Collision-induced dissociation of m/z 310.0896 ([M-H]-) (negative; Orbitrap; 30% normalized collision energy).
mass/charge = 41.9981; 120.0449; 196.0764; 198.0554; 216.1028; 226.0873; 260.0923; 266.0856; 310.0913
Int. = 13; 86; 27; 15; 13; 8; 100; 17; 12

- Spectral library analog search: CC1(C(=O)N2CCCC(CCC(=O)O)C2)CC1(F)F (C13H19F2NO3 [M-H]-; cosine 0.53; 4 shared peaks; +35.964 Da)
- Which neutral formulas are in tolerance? C15H15F2NO4 (-0.1 ppm), C11H20ClFN3O2P (+1.0 ppm), C10H15F6NO3 (+4.1 ppm), C10H19ClFN5OS (-4.5 ppm); 26 CHNOPSFCl formulas within 5 ppm
- Anyone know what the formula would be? C15H15F2NO4
- Precursor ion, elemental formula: C15H14F2NO4-
- Assign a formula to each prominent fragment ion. 260.0923 C14H14NO4-, 226.0873 C14H12NO2-, 216.1028 C13H14NO2-, 198.0554 C12H8NO2-, 196.0764 C13H10NO-, 120.0449 C7H6NO-, 41.9981 CNO-
- Ring/double-bond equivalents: 8
- Which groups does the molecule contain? carboxylic acid, amide, benzene ring
- Translate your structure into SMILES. O=C(O)c1cccc(C(=O)NCC23OCCCC2C3(F)F)c1
